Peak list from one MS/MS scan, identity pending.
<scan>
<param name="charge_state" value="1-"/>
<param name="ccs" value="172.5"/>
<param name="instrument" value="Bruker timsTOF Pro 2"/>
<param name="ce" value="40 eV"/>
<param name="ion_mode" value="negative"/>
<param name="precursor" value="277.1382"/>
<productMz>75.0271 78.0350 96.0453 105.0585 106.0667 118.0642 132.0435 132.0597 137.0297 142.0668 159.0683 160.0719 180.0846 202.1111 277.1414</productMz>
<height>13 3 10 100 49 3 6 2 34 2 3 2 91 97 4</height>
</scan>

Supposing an [M-H]- ion, M works out to 277.1382 + 1.0073 = 278.1455 Da.
Against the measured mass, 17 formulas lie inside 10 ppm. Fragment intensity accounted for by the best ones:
C15H22N2OS +0.7 ppm, 99%
C12H23FN2O2S -3.4 ppm, 97%
C12H20F2N2O3 +4.6 ppm, 94%
C8H19FN8S +6.2 ppm, 97%
C15H22N2OS is favoured by the fragmentation data (+0.7 ppm; RDBE 6).
Annotated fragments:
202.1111 C12H14N2O-, loss of C3H7S
180.0846 C10H14NS-, loss of C5H7NO
137.0297 C7H7NS-, loss of C8H14NO
132.0435 C8H6NO-, loss of C7H15NS
118.0642 C8H8N-, loss of C7H13NOS
106.0667 C7H8N-, loss of C8H13NOS
105.0585 C7H7N-, loss of C8H14NOS
96.0453 C5H6NO-, loss of C10H15NS
75.0271 C3H7S-, loss of C12H14N2O
Proposed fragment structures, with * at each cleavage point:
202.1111 *Cc1cccc(NC(=O)C2CCNC2)c1
180.0846 *Nc1cccc(CSC(C)C)c1
137.0297 *Nc1cccc(CS*)c1
132.0435 *Cc1cccc(NC(*)=O)c1
Compound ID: N-{3-[(propan-2-ylsulfanyl)methyl]phenyl}pyrrolidine-3-carboxamide; molecular formula C15H22N2OS; SMILES C(SC(C)C)c1cccc(NC(=O)C2CCNC2)c1
